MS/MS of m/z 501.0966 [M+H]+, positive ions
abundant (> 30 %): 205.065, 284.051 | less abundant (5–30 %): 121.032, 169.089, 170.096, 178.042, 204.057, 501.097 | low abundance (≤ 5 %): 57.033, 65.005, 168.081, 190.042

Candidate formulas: C26H23Cl2FN2OS (+0.2 ppm), C21H20ClF3N4O3S (-0.7 ppm), C15H28Cl2F2N4O4S2 (-0.8 ppm), C26H25ClO4S2 (+2.1 ppm), C26H18FN4O2PS (+4.2 ppm); 278 CHNOPSFCl formulas within 5 ppm
Composition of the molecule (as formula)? C21H20ClF3N4O3S
What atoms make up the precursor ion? C21H21ClF3N4O3S+
Label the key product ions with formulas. 284.051 C13H15ClNO2S+; 204.057 C12H11ClN+; 178.042 C10H9ClN+; 170.096 C12H12N+; 168.081 C12H10N+; 121.032 C4H9O2S+; 65.005 CH5OS+
Please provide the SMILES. CS(=O)(=O)CCCn1c(Cn2c(=O)n(CC(F)(F)F)c3ccncc32)cc2cc(Cl)ccc21
What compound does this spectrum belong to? Rilematovir
Which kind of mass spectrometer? Orbitrap ID-X
Energy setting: NCE 20/30/60 merged
